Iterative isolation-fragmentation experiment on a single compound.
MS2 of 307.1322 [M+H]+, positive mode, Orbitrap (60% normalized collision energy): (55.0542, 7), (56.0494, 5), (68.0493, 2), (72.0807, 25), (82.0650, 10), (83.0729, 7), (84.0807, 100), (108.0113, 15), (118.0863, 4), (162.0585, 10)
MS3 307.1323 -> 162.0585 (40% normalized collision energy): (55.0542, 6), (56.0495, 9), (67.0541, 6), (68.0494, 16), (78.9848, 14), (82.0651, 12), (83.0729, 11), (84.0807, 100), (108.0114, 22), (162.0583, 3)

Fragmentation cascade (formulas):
C12H23N2O5S+ -(C6H11NO3)-> C6H12NO2S+
FORMULA: C12H22N2O5S
SMILES: CCCN(CC(=O)O)C(=O)C1CCN(S(C)(=O)=O)CC1
